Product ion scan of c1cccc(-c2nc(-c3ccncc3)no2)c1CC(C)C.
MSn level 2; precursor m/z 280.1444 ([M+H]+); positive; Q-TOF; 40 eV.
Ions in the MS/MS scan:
79.0418; 6
105.0450; 8
118.0417; 2
121.0399; 100
280.1444; 3
CCS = 174.0
